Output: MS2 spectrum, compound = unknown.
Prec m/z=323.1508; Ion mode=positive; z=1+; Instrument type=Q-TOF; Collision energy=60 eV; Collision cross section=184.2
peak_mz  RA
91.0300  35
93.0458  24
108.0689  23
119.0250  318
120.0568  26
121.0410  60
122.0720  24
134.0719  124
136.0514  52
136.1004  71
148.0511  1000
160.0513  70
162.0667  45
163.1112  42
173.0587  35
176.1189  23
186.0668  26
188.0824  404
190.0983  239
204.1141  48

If [M+H]+ is correct, the neutral compound is 323.1508 - 1.0073 = 322.1435 Da.
10 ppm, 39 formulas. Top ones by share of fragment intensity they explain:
C18H18N4O2 +1.7 ppm, 100%
C15H19FN4O3 -1.8 ppm, 100%
C11H15FN10O +6.5 ppm, 100%
C15H22N4O2S -8.8 ppm, 100%
C16H17F3N4 +9.3 ppm, 84%
Result: C18H18N4O2 (+1.7 ppm, RDBE 12). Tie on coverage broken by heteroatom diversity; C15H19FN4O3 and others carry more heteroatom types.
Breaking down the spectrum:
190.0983 C10H12N3O+, loss of C8H7NO
188.0824 C10H10N3O+, loss of C8H9NO
160.0513 C8H6N3O+, loss of C10H13NO
148.0511 C7H6N3O+, loss of C11H13NO
136.1004 C8H12N2+, loss of C10H7N2O2
134.0719 C7H8N3+, loss of C11H11NO2
119.0250 C6H3N2O+, loss of C12H16N2O
Assign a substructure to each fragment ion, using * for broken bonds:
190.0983 *C(=O)Nc1ccc(N2CCCC2)nc1
188.0824 *C(=O)Nc1ccc(N2CCCC2)nc1
119.0250 *C(=O)Nc1ccc(*)nc1
Solution: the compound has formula C18H18N4O2 and SMILES C1CCCN1c1ccc(NC(=O)Cc2noc3ccccc23)cn1.
